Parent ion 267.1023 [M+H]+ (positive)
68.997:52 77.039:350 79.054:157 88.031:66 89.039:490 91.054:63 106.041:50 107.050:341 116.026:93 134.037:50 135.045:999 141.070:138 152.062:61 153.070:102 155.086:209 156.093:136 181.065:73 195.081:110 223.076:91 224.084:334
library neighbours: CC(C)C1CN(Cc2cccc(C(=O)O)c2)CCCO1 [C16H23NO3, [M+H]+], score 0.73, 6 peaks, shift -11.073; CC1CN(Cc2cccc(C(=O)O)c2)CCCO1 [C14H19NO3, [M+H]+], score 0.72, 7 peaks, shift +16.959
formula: C17H14O3
fragments: 107.050 C7H7O+, 89.039 C7H5+, 77.039 C6H5+
smiles: COc1ccc(-c2cc(=O)c3cc(C)ccc3o2)cc1
instrument: Bruker timsTOF Pro 2
collision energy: 60 eV
ccs: 157.8
